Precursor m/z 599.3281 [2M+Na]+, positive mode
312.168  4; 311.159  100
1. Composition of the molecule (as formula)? C14H20N6O
2. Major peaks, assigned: 311.159 C14H20N6NaO+
3. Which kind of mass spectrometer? Bruker timsTOF Pro 2
4. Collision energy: stepped 20/40/60 eV
5. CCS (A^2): 254.2
